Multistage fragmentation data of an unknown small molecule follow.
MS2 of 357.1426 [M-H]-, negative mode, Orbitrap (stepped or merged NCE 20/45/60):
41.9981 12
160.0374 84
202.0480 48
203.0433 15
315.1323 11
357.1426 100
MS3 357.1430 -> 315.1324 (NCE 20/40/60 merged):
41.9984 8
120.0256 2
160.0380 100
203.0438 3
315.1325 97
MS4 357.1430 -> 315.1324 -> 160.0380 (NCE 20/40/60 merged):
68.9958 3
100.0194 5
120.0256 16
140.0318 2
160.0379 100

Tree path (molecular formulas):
C17H20F3N2O3- -(C2H2O)-> C15H18F3N2O2- -(C8H13NO2)-> C7H5F3N-
Formula	C17H21F3N2O3
Smiles	CC(=O)Nc1cc(C(=O)NC2CCC(CO)CC2)cc(C(F)(F)F)c1
